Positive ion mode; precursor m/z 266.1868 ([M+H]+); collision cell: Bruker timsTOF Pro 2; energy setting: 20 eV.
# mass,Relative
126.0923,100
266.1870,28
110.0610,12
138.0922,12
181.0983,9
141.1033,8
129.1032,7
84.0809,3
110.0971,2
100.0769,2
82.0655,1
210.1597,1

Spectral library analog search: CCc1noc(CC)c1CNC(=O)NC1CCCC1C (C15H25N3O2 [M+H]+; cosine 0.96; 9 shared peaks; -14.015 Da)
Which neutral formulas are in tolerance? C14H23N3O2 (+1.9 ppm), C12H28NO3P (-4.4 ppm), C9H24ClN7 (+5.1 ppm); 7 CHNOPSFCl formulas within 10 ppm
Determine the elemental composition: C14H23N3O2
What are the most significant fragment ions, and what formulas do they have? 181.0983 C9H13N2O2+; 141.1033 C7H13N2O+; 138.0922 C8H12NO+; 126.0923 C7H12NO+; 110.0610 C6H8NO+
Elucidated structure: CCc1noc(CC)c1CNC(=O)NC1CC(C)C1
